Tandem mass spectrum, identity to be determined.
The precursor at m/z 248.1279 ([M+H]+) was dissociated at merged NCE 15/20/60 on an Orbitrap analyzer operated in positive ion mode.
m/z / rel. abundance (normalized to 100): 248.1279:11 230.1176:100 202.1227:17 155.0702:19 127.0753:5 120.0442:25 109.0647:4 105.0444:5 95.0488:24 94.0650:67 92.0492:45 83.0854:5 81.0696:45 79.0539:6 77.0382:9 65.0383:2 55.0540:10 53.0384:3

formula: C14H17NO3
smiles: O=C(O)C1CCCCC1C(=O)Nc1ccccc1
